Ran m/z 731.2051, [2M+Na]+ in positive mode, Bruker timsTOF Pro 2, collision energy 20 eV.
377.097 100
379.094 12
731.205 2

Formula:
C16H22N2O3S2
